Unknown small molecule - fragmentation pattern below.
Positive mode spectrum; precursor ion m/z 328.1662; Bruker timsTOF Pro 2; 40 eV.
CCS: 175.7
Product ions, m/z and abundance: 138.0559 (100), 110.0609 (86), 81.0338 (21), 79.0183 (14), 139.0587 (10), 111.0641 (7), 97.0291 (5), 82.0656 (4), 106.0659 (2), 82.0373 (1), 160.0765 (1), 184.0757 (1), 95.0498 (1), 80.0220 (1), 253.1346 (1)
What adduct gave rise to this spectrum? [M+H]+. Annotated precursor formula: C18H22N3O3+. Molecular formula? C18H21N3O3. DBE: 10. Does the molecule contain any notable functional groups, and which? amide, lactam, tertiary amine, benzene ring, furan. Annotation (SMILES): CNC(=O)c1ccc(CN(C)C2CCN(c3ccccc3)C2=O)o1.
